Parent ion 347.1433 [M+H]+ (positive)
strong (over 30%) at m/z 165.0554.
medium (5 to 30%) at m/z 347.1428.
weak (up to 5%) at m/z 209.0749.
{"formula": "C18H22N2O3S", "fragments": "165.0554 C9H9O3+", "name": "1-(2,4-dimethoxybenzoyl)-3-(4-methyl-1,3-thiazol-2-yl)piperidine", "smiles": "COc1ccc(C(=O)N2CCCC(c3nc(C)cs3)C2)c(OC)c1", "instrument": "Bruker timsTOF Pro 2", "collision_energy": "20 eV", "ccs": "178.2"}
